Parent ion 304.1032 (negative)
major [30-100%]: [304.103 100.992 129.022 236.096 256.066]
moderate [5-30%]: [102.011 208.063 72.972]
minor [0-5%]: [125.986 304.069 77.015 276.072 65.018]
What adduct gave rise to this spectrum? [M-H]-
Formulas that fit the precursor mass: C13H18ClF2N3O (-0.6 ppm), C8H15F4N5O3 (-2.1 ppm), C8H16ClN9O2 (-3.5 ppm), C13H23NO3S2 (-4.8 ppm), C10H18F3NO6 (+6.1 ppm); 36 CHNOPSFCl formulas within 10 ppm
Proposed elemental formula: C13H18ClF2N3O
Mass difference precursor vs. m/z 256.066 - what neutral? C2H5F
Top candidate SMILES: CCn1ncc(Cl)c1C(=O)NC1(C(F)F)CCCCC1
Name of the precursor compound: 4-chloro-N-[1-(difluoromethyl)cyclohexyl]-1-ethyl-1H-pyrazole-5-carboxamide
Instrument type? Bruker timsTOF Pro 2
Energy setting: 20/40/60 eV combined
Collision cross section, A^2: 162.5
